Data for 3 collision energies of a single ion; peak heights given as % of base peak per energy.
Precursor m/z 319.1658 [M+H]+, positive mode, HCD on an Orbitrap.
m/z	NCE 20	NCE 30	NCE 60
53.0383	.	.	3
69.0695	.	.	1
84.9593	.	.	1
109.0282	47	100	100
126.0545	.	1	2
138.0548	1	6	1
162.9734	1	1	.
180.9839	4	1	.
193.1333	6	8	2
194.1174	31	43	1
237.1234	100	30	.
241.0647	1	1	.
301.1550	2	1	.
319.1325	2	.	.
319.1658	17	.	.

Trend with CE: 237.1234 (C12H17N2O3+) dominant early, 109.0282 (C6H5O2+) dominant late.
formula: C17H22N2O4
smiles: Cc1ccc(C(=O)NCC(C)(C)CNC(=O)c2ccc(C)o2)o1
